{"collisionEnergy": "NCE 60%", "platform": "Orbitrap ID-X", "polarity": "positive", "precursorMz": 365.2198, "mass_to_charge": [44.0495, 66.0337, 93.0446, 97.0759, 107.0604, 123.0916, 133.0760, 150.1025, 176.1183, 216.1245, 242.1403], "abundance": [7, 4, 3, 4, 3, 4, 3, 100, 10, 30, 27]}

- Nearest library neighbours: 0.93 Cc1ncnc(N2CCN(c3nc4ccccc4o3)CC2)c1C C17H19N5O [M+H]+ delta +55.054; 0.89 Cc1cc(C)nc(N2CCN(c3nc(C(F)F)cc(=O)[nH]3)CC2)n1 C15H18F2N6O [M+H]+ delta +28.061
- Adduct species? [M+H]+
- Formula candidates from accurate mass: C19H24N8 (+0.4 ppm), C15H29FN4O5 (+0.9 ppm), C18H34ClFN2S (+2.7 ppm), C18H28F4N2O (-3.4 ppm), C16H30F2N4OS (+4.6 ppm); 14 CHNOPSFCl formulas within 5 ppm
- Neutral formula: C19H24N8
- Major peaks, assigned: 242.1403 C13H16N5+; 216.1245 C11H14N5+; 150.1025 C8H12N3+
- Molecular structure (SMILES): Cc1cc(C)n(-c2cc(N3CCN(c4ncnc(C)c4C)CC3)ncn2)n1
- Annotated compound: 4-(3,5-dimethyl-1H-pyrazol-1-yl)-6-[4-(5,6-dimethylpyrimidin-4-yl)piperazin-1-yl]pyrimidine
